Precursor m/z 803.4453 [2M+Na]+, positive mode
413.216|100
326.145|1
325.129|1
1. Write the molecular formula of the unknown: C20H30N4O4
2. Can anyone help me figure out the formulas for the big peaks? 413.216 C20H30N4NaO4+
3. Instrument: Bruker timsTOF Pro 2
4. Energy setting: 40 eV
5. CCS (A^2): 280.6
